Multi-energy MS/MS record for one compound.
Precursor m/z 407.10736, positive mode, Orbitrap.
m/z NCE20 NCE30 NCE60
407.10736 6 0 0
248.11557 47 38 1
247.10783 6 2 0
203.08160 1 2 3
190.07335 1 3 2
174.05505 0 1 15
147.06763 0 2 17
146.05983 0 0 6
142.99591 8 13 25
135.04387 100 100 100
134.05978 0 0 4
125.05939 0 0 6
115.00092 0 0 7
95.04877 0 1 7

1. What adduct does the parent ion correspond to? [M+H]+
2. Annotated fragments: 248.11557 C13H16N2O3+, 174.05505 C10H8NO2+, 147.06763 C9H9NO+, 142.99591 C6H4FOS+
3. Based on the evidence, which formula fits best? C19H19FN2O5S
4. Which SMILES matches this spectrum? c1cc(OC)ccc1-c1nc(S(=O)(=O)c2ccc(F)cc2)c(NCCOC)o1
